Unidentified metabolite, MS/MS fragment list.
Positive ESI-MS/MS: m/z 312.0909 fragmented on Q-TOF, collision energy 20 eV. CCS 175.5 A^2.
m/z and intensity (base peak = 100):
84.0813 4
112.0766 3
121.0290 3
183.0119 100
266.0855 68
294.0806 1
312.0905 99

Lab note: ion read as [M+H]+, so M = 312.0909 - 1.0073 = 311.0836 Da.
For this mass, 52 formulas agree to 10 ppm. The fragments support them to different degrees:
C14H15ClFN3O2 -0.2 ppm, 100%
C12H11F2N5O3 +2.0 ppm, 100%
C14H17NO5S +2.8 ppm, 100%
C16H14N3O2P +4.1 ppm, 100%
C15H10FN5O2 +5.7 ppm, 100%
Fragment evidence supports C14H17NO5S and C12H11F2N5O3 equally; accepted formula C14H17NO5S at +2.8 ppm with RDBE 7.
Fragment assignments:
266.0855 C13H16NO3S+, loss of formic acid (or H2O + CO) (CH2O2)
183.0119 C8H7O3S+, loss of C6H11NO2
84.0813 C5H10N+, loss of C9H8O5S
Likely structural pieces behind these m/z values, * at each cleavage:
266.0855 *C1(C)CCN(C(=O)c2ccc(S(C)(=O)=O)cc2)C1
183.0119 *C(=O)c1ccc(S(C)(=O)=O)cc1
84.0813 *N1CCC(*)(C)C1
What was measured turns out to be CC1(C(=O)O)CCN(C(=O)c2ccc(S(C)(=O)=O)cc2)C1, i.e. C14H17NO5S.
